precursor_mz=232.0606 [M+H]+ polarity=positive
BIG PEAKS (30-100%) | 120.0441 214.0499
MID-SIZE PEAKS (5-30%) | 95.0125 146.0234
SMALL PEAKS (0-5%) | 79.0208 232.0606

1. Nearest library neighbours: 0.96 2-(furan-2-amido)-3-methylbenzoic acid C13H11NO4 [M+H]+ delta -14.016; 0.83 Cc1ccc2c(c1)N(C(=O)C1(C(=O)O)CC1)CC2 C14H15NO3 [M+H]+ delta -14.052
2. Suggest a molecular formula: C12H9NO4
3. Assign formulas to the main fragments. 214.0499 C12H8NO3+, 120.0441 C7H6NO+, 95.0125 C5H3O2+
4. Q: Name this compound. 2-(furan-2-amido)benzoic acid
5. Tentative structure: O=C(Nc1ccccc1C(=O)O)c1ccco1
6. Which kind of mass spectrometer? Orbitrap ID-X
7. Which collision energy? 15% (normalized)
